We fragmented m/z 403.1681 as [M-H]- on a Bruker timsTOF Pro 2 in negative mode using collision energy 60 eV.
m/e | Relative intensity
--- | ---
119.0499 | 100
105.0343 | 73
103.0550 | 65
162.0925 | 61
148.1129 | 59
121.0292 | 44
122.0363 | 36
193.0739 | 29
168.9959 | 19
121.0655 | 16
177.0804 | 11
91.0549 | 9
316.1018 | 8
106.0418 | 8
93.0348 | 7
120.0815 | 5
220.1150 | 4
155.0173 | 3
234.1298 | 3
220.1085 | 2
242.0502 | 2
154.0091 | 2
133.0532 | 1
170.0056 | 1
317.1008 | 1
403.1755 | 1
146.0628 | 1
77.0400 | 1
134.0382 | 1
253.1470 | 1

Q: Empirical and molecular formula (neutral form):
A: C21H28N2O4S
Q: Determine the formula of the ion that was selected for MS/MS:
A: C21H27N2O4S-
Q: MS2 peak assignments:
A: 162.0925 C10H12NO-, 148.1129 C10H14N-, 119.0499 C8H7O-, 105.0343 C7H5O-, 103.0550 C8H7-
Q: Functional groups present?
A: amide; methoxy; aniline nitrogen; sulfonamide; benzene ring
Q: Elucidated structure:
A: CCc1cccc(CC)c1NS(=O)(=O)c1cc(CCNC(C)=O)ccc1OC
